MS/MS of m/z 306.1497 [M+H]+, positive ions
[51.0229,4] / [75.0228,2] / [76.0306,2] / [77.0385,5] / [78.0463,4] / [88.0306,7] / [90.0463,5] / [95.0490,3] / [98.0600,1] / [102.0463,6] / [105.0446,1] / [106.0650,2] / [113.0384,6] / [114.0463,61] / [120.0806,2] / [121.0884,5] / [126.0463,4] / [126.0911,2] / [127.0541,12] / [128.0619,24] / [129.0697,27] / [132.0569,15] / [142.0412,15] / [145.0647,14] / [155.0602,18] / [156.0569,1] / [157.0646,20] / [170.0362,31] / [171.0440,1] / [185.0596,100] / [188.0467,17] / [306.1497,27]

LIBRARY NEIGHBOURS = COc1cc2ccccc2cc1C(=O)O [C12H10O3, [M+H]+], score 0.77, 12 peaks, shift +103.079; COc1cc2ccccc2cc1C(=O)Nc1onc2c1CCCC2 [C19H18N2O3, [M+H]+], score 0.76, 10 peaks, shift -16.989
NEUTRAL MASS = 305.1416
CANDIDATE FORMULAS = C15H22F3NS (-0.3 ppm), C7H18F3N7O3 (+0.3 ppm), C20H19NO2 (+2.8 ppm); 16 CHNOPSFCl formulas within 5 ppm
FORMULA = C20H19NO2
PRECURSOR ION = C20H20NO2+
FRAGMENTS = 185.0596 C12H9O2+; 170.0362 C11H6O2+; 157.0646 C11H9O+; 142.0412 C10H6O+; 132.0569 C9H8O+; 129.0697 C10H9+; 128.0619 C10H8+; 114.0463 C9H6+
SMILES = COc1c(C(=O)Nc2ccc(C)cc2C)ccc2ccccc12
INSTRUMENT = Orbitrap ID-X, MSn scans merged into one pseudo-MS2
COLLISION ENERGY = stepped or merged NCE 20/30/40/60
